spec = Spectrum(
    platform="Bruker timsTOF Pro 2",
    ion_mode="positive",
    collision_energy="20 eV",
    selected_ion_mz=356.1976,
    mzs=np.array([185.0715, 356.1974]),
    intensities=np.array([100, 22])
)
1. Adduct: [M+H]+
2. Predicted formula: C20H25N3O3
3. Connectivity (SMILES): Cn1cc(C(=O)N2CCOCC3(CCOCC3)C2)c(-c2ccccc2)n1
